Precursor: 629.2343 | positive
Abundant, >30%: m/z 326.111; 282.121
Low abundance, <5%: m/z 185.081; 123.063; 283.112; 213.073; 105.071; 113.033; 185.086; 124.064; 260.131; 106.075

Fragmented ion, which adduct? [2M+Na]+. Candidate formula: C15H17N3O4. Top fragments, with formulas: 326.111 C15H17N3NaO4+, 282.121 C14H17N3NaO2+. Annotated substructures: amide, benzene ring, pyrrolidine. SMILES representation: Cc1nn(CC(=O)N2CCC(Oc3ccccc3)C2)c(=O)o1. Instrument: Bruker timsTOF Pro 2. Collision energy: 60 eV. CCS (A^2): 242.2.
